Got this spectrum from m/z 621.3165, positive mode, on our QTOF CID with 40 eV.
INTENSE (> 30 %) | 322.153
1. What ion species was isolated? [2M+Na]+
2. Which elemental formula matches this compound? C17H21N3O2
3. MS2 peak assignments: 322.153 C17H21N3NaO2+
